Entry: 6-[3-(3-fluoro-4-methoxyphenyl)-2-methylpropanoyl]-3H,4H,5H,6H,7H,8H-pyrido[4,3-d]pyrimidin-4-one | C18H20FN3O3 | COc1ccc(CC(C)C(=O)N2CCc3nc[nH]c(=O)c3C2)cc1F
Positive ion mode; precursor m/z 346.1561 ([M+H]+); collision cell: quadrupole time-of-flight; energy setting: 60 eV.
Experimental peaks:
{"mz_array": [77.039, 80.050, 95.061, 96.037, 96.044, 105.034, 107.061, 108.045, 123.056, 125.072, 139.056, 150.067],
 "intensity_array": [49, 460, 41, 53, 93, 87, 73, 782, 425, 43, 999, 24]}
Ion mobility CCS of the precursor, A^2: 169.6
